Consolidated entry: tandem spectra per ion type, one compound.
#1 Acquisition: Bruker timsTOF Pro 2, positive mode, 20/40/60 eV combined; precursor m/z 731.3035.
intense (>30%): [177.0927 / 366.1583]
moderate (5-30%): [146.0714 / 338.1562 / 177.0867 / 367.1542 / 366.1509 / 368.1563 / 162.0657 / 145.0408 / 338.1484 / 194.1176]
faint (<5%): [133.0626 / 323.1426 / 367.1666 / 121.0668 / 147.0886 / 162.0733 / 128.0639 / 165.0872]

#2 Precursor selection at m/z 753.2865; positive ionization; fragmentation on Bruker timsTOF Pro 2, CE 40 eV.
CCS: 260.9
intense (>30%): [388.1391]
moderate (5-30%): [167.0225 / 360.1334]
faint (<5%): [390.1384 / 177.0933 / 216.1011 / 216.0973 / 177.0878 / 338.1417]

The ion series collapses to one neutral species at 365.1481 from 731.3035 as [2M+H]+, 365.1486 from 753.2865 as [2M+Na]+.
- What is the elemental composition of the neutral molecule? C19H19N5O3
- Main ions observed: from the [2M+H]+ precursor, 194.1176 C11H16NO2+, 177.0927 C11H13O2+, 121.0668 C8H9O+
- Tentative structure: COc1cc2c(cc1OC)CN(C(=O)c1ccccc1-n1cnnn1)CC2
- Name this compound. 6,7-dimethoxy-2-[2-(1H-1,2,3,4-tetrazol-1-yl)benzoyl]-1,2,3,4-tetrahydroisoquinoline
